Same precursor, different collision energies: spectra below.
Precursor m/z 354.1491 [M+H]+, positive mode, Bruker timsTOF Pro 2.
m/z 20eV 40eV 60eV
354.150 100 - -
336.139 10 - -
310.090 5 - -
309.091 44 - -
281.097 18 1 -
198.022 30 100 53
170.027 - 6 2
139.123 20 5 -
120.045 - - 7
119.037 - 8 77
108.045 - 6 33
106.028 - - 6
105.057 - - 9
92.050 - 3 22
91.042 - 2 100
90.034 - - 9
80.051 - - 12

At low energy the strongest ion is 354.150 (C16H24N3O4S+), but at high energy 91.042 (C6H5N+) outgrows it.
formula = C16H23N3O4S
smiles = CCNC(=O)C1CCCN(C(=O)c2cccc(NS(C)(=O)=O)c2)C1
